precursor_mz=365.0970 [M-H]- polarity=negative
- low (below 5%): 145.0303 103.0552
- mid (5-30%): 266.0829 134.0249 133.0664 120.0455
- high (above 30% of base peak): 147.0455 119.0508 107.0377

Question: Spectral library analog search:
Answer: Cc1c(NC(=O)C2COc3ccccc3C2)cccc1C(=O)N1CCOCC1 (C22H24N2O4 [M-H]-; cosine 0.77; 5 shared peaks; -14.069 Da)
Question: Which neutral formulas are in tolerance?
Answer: C10H23ClN2O10 (+0.4 ppm), C20H18N2O3S (+1.3 ppm), C14H18ClF3N4O2 (-7.5 ppm), C13H25Cl2FO6 (+8.3 ppm), C17H28Cl2S2 (+9.1 ppm); 133 CHNOPSFCl formulas within 10 ppm
Question: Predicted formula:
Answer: C20H18N2O3S
Question: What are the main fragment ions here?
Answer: 147.0455 C9H7O2-, 119.0508 C8H7O-, 107.0377 C6H5NO-
Question: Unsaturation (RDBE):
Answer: 13
Question: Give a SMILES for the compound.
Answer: O=C(Nc1cccc(OCc2cscn2)c1)C1COc2ccccc2C1
Question: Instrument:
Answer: Bruker timsTOF Pro 2
Question: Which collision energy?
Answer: 40 eV
Question: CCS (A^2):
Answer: 191.5
